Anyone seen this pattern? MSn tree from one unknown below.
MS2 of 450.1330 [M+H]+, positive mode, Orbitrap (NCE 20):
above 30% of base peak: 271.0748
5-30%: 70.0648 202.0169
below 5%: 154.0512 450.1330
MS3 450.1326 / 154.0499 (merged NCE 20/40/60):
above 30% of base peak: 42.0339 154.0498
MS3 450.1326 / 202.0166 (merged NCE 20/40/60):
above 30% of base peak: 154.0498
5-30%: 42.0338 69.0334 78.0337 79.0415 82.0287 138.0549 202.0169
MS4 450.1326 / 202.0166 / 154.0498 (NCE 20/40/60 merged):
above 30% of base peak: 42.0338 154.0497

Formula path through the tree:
C20H24N3O7S+, minus C13H16N2O3 gives C7H8NO4S+, minus OS gives C7H8NO3+
1. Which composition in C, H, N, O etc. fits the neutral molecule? C20H23N3O7S
2. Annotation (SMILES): COC(=O)c1cc(S(=O)(=O)N2CCCC2C(=O)Nc2ccc3c(c2)OCCO3)cn1C
